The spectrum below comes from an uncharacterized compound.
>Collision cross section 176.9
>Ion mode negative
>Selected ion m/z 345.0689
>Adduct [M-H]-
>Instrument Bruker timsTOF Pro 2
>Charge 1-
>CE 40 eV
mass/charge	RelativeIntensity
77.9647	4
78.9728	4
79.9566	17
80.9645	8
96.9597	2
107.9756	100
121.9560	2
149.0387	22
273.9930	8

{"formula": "C14H19ClN2O4S", "groups": "carboxylic acid, sulfonamide, benzene ring, pyrrolidine, aryl chloride", "smiles": "C(CNS(=O)(=O)N1CCCC1)(Cc1ccccc1Cl)C(=O)O"}
